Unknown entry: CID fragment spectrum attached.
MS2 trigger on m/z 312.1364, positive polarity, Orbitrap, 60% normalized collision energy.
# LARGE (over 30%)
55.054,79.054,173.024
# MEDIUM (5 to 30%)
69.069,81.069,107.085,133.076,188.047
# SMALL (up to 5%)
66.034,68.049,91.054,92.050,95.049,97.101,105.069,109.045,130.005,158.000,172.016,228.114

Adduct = [M+H]+
Formula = C16H22ClNO3
Smiles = COc1cc(NC(=O)CCC2CCCC2)c(OC)cc1Cl
